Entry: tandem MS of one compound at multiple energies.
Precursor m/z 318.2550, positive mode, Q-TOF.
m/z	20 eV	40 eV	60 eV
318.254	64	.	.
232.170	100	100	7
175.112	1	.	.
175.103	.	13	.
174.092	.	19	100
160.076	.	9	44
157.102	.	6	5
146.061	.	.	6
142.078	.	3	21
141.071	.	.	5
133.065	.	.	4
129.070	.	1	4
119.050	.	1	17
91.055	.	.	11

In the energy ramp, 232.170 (C15H22NO+) starts as the base peak and 174.092 (C11H12NO+) ends as it.
Precursor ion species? [M+H]+
Exercise: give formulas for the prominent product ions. 232.170 C15H22NO+, 174.092 C11H12NO+, 160.076 C10H10NO+, 142.078 C11H10+, 119.050 C8H7O+, 91.055 C7H7+
Predicted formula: C19H31N3O
Compound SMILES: C1CN(CCN(C)C(=O)c2ccccc2CC(C)(C)C)CCN1
